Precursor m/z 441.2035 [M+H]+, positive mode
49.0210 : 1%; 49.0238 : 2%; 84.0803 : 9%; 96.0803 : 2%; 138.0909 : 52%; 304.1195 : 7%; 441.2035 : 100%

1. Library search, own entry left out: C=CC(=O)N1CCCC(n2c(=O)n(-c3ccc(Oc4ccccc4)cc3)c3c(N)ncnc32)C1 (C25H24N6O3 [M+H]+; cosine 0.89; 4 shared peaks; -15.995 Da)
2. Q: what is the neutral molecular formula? C25H24N6O2
3. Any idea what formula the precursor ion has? C25H25N6O2+
4. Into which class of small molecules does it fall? Benzene and substituted derivatives / Diphenylethers
5. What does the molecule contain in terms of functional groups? amide, benzene ring, piperidine, pyrazole, pyrimidine
6. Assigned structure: c12ncnc(N)c1c(-c1ccc(Oc3ccccc3)cc1)nn2C1CCCN(C(=O)C=C)C1
7. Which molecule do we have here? Ibrutinib
8. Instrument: Orbitrap ID-X
9. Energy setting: 20% (normalized)
